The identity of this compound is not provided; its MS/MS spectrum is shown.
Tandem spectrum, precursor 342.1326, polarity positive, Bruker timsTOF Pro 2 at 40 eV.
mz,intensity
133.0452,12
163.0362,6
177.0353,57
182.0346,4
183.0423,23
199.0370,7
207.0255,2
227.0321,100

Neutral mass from [M+H]+: 342.1326 - 1.0073 = 341.1253 Da.
59 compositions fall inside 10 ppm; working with C17H18F3NO3 (+4.2 ppm; RDBE 8).
Which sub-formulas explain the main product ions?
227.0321 C11H6F3O2+, loss of C6H13NO
199.0370 C10H6F3O+, loss of C7H13NO2
183.0423 C10H6F3+, loss of C7H13NO3
182.0346 C10H5F3+, loss of C7H14NO3
163.0362 C7H6F3O+, loss of C10H13NO2
Parts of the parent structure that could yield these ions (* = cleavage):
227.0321 *C(=O)C1=Cc2ccccc2OC1C(F)(F)F
199.0370 *C1=Cc2ccccc2OC1C(F)(F)F
Output: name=N-[1-(oxolan-3-yl)ethyl]-2-(trifluoromethyl)-2H-chromene-3-carboxamide; formula=C17H18F3NO3; smiles=c12ccccc1C=C(C(=O)NC(C)C1CCOC1)C(C(F)(F)F)O2
